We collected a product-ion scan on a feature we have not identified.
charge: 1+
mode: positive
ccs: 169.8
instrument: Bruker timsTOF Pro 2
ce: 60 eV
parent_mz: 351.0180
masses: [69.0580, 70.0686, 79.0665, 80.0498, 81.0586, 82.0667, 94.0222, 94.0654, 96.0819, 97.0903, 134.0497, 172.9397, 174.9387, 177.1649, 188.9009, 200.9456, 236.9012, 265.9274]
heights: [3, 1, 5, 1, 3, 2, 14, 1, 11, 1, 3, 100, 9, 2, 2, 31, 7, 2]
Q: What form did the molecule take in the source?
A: [M+H]+
Q: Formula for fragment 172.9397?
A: C6H3BrF+
Q: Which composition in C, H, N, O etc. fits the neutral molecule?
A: C12H16BrFN2O2S
Q: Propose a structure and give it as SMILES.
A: NCC1CCN(S(=O)(=O)c2cc(Br)ccc2F)CC1
